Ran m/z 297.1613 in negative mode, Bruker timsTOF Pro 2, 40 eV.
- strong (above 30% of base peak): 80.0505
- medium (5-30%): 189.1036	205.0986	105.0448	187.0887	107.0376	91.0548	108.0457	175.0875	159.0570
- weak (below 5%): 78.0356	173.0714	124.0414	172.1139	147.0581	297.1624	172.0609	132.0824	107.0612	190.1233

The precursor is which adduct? [M-H]-
Possible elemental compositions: C18H22N2O2 (+1.5 ppm), C13H23ClN6 (+4.4 ppm), C10H27ClN6S (-6.9 ppm); 25 CHNOPSFCl formulas within 10 ppm
Elemental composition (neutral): C18H22N2O2
Assign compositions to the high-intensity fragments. 205.0986 C11H13N2O2-, 189.1036 C11H13N2O-, 187.0887 C11H11N2O-, 108.0457 C6H6NO-, 107.0376 C6H5NO-, 105.0448 C6H5N2-, 91.0548 C7H7-, 80.0505 C5H6N-
Index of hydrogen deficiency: 9
Name: [2-benzyl-1-(2-methyl-1H-pyrrole-3-carbonyl)pyrrolidin-2-yl]methanol
Give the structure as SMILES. Cc1[nH]ccc1C(=O)N1CCCC1(CO)Cc1ccccc1
